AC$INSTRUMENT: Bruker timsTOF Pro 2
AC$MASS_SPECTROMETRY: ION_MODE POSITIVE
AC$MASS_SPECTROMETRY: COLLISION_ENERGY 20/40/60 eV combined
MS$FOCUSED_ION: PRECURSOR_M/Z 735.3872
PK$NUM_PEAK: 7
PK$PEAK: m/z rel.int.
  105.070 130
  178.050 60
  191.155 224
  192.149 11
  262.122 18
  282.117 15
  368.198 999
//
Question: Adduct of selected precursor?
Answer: [2M+H]+
Question: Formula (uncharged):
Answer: C21H25N3O3
Question: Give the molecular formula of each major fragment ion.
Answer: 368.198 C21H26N3O3+, 191.155 C12H19N2+, 178.050 C9H8NO3+, 105.070 C8H9+
Question: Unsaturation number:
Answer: 11
Question: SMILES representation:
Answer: CC(=O)Nc1ccc(O)c(C(=O)N2CCN(Cc3cccc(C)c3)CC2)c1
